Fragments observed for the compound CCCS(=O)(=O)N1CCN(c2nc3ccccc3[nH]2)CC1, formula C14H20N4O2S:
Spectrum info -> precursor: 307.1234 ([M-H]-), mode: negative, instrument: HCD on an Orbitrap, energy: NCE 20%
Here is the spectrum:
# ProductMz	Height
122.0283	0.16
158.0726	0.03
201.1148	0.37
307.1235	1.00
